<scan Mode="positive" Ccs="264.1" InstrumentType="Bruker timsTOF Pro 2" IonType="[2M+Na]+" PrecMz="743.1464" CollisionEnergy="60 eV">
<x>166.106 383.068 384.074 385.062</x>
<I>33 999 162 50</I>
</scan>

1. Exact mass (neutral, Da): 360.0789
2. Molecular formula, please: C17H14ClFN4O2
